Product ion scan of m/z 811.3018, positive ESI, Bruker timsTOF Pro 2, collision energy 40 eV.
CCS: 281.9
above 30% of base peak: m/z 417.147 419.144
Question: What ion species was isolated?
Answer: [2M+Na]+
Question: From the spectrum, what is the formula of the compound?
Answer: C22H23ClN4O
